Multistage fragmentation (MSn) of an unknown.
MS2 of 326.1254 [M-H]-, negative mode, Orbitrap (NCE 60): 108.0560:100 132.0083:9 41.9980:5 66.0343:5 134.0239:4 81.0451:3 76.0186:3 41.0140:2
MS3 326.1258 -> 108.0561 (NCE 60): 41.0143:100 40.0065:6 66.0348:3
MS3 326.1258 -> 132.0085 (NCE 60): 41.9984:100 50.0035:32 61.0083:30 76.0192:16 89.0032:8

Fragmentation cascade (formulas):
C16H16N5O3- -(C11H10N2O3)-> C5H6N3-
C16H16N5O3- -(C9H14N4O)-> C7H2NO2-
Question: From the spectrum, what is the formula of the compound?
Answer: C16H17N5O3
Question: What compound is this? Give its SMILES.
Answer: O=C(Nc1ccc2c(c1)OCO2)N1CC(n2cc(C3CC3)nn2)C1
